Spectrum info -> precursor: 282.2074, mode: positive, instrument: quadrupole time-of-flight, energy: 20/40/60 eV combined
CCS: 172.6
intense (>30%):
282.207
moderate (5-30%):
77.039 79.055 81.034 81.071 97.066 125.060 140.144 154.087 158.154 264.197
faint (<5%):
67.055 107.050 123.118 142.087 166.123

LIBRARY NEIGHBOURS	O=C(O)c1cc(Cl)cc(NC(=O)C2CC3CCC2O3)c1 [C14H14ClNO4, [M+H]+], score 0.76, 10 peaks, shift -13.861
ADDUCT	[M+H]+
FORMULA	C16H27NO3
FRAGMENTS	264.197 C16H26NO2+, 81.071 C6H9+, 79.055 C6H7+
SMILES	O=C(NCC(CO)C1CCCCC1)C1CC2CCC1O2
